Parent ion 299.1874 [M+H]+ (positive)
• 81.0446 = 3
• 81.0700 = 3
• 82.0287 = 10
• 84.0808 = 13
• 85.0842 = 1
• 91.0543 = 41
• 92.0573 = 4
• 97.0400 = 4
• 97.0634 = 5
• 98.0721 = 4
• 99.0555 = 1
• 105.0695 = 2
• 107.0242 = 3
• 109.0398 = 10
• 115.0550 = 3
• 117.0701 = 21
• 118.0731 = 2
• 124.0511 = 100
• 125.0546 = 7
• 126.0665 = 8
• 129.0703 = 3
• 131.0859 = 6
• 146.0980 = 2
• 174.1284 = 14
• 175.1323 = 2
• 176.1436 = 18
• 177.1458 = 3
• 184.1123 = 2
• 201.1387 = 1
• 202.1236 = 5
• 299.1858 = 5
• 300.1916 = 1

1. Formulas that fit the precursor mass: C17H22N4O (+2.6 ppm), C15H27N2O2P (-3.0 ppm), C16H26O5 (+7.0 ppm), C14H26N4OS (-8.7 ppm); 17 CHNOPSFCl formulas within 10 ppm
2. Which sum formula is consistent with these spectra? C17H22N4O
3. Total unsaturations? 9
4. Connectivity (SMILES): c1cccc(CC2CCCCN2C(=O)c2cnn(C)c2N)c1
5. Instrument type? Bruker timsTOF Pro 2
6. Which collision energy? 40 eV
7. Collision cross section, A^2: 169.8
